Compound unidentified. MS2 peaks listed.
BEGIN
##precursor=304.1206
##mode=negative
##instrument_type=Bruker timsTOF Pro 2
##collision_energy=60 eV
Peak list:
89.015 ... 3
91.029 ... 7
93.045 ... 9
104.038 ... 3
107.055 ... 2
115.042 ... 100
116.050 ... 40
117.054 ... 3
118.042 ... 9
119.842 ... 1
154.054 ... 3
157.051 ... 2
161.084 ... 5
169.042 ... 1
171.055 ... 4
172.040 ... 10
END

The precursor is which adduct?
[M-H]-
Give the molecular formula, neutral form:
C17H15N5O
Structure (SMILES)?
CN(Cc1nnc2ccccn12)C(=O)c1cc2ccccc2[nH]1
Best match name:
N-methyl-N-({[1,2,4]triazolo[4,3-a]pyridin-3-yl}methyl)-1H-indole-2-carboxamide
